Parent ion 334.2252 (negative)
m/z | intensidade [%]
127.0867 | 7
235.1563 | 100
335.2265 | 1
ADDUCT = [M-H]-
FORMULA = C17H29N5O2
FRAGMENTS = 235.1563 C12H19N4O-; 127.0867 C6H11N2O-
SMILES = C(C)c1cc(CNC(=O)C2CCCN(C(=O)NCC(C)C)C2)[nH]n1
INSTRUMENT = Bruker timsTOF Pro 2
COLLISION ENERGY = 20 eV
CCS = 198.2
